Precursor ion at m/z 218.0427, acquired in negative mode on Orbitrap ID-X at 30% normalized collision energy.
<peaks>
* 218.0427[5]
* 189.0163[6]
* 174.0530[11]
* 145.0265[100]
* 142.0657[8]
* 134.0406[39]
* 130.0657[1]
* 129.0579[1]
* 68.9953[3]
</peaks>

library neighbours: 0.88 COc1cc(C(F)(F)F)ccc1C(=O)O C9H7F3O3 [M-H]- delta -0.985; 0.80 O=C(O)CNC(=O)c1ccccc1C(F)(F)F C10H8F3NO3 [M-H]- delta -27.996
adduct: [M-H]-
formula: C9H8F3NO2
fragments: 174.0530 C8H7F3N-; 145.0265 C7H4F3-; 134.0406 C8H5FN-
smiles: N(CC(=O)O)c1ccccc1C(F)(F)F
